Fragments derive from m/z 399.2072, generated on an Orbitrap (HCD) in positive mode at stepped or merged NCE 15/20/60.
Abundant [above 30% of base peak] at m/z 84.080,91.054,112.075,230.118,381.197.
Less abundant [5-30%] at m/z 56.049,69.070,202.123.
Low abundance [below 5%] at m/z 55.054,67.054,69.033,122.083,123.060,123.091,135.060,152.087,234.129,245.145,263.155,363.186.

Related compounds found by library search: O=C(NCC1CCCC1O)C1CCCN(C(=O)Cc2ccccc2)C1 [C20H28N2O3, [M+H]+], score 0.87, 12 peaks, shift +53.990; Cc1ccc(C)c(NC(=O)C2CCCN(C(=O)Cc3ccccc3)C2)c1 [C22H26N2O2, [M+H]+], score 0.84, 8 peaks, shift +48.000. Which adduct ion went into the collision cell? [M+H]+. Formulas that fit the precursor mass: C11H30N10O2S2 (+1.2 ppm), C23H27FN2O3 (-1.6 ppm), C17H33Cl2FN4O (-4.1 ppm); 40 CHNOPSFCl formulas within 5 ppm. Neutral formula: C23H27FN2O3. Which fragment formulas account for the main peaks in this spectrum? 381.197 C23H26FN2O2+; 230.118 C14H16NO2+; 112.075 C6H10NO+; 91.054 C7H7+; 84.080 C5H10N+. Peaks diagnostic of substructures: 91.054 = benzyl/tropylium; 84.080 = tetrahydropyridinium (piperidine type). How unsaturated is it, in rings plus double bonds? 11. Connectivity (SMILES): CC(O)(CNC(=O)C1CCCN(C(=O)Cc2ccccc2)C1)c1ccc(F)cc1.
